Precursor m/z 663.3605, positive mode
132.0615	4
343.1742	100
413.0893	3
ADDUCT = [2M+Na]+
NEUTRAL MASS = 320.1848
FORMULA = C16H24N4O3
PRECURSOR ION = C32H48N8NaO6+
FRAGMENTS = 343.1742 C16H24N4NaO3+
INSTRUMENT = Bruker timsTOF Pro 2
COLLISION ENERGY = 40 eV
CCS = 273.6
